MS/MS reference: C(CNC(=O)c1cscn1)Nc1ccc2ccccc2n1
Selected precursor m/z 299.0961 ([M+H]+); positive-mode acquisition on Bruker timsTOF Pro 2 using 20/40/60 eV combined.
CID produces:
83.991	68	C3H2NS+
101.039	26
111.002	326	C4H3N2S+
111.986	433	C4H2NOS+
128.050	266	C9H6N+
144.082	25
145.077	200	C9H9N2+
146.076	22
155.028	428	C6H7N2OS+
171.093	367	C11H11N2+
281.086	454	C15H13N4S+
299.096	999	C15H15N4OS+
Ion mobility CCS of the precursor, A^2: 165.9
